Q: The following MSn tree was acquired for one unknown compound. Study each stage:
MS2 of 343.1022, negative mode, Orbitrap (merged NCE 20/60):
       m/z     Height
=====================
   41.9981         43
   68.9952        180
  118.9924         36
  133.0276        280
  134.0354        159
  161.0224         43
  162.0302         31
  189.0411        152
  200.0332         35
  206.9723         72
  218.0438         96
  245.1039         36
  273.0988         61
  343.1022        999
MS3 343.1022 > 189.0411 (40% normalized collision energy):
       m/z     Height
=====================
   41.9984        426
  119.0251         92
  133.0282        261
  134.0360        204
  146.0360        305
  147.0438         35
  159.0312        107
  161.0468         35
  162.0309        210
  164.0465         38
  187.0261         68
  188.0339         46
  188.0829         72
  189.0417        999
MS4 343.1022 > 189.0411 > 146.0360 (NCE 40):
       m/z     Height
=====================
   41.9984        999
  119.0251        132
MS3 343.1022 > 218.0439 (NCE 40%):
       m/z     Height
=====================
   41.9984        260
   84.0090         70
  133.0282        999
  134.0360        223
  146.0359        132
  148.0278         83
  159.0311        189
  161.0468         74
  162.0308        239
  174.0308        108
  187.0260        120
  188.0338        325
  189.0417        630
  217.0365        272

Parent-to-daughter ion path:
C14H14F3N4O3- -(C6H9F3O)-> C8H5N4O2- -(CHNO)-> C7H4N3O-
- Name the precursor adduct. [M-H]-
- What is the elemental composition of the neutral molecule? C14H15F3N4O3
- Canonical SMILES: CC1(C)CN(C(=O)c2cnc3[nH]c(=O)[nH]c3c2)CC(C(F)(F)F)O1
